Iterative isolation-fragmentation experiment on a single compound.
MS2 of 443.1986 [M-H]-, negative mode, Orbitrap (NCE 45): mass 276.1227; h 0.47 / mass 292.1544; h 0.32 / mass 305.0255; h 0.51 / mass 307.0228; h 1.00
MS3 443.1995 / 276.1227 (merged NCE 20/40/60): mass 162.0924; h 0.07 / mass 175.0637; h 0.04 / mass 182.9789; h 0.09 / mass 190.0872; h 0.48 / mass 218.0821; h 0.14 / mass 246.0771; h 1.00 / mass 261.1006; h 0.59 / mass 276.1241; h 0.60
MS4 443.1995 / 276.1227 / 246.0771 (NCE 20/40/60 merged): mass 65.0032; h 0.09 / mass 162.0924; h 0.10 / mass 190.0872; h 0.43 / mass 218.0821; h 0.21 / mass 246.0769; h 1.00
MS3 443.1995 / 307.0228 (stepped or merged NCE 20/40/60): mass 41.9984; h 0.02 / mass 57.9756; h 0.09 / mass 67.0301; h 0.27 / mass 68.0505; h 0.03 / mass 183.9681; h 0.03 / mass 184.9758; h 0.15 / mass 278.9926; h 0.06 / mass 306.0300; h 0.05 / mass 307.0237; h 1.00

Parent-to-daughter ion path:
C24H28FN2O5-, minus C9H10FNO gives C15H18NO4-, minus C2H6 gives C13H12NO4-
{"formula": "C24H29FN2O5", "smiles": "COc1cc(C(=O)N2CCCC(C)(C(=O)NCc3ccc(F)cc3)C2)cc(OC)c1OC"}
